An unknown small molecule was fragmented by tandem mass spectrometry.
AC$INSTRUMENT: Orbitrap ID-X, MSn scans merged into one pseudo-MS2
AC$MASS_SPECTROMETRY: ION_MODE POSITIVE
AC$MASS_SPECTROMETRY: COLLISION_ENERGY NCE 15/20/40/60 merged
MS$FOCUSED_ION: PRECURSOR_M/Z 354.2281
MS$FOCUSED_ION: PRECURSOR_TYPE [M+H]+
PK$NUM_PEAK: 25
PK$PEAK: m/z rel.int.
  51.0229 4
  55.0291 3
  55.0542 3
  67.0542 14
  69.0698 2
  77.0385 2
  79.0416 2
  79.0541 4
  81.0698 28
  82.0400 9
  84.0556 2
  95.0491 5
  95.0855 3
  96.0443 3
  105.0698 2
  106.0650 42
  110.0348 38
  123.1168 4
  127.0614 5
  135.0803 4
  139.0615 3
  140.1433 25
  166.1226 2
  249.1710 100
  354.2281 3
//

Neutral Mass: 353.2216
Precursor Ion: C20H28N5O+
Fragments: 249.1710 C13H21N4O+; 140.1433 C9H18N+; 110.0348 C4H4N3O+; 106.0650 C7H8N+; 95.0491 C6H7O+; 82.0400 C3H4N3+; 81.0698 C6H9+; 67.0542 C5H7+
Formula: C20H27N5O
Rdbe: 10
Groups: urea, pyridine, piperidine, pyrazole
Smiles: CC1CCN(C(=O)Nc2ccn(CCc3ccncc3)n2)CC12CCC2
